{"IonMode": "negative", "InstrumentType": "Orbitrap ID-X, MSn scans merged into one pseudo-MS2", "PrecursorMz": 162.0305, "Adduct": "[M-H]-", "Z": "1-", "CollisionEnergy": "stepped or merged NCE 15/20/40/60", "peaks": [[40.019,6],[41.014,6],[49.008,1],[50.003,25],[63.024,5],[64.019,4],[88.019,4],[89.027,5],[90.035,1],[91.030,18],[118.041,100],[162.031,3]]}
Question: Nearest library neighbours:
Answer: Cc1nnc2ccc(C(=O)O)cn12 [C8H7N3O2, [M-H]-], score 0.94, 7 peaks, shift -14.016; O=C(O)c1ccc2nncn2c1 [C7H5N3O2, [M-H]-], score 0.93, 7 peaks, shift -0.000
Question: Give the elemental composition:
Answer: C7H5N3O2
Question: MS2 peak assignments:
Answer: 118.041 C6H4N3-
Question: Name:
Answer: [1,2,4]TRIAZOLO[4,3-A]PYRIDINE-5-CARBOXYLIC ACID
Question: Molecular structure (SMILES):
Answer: O=C(O)c1cccc2nncn12
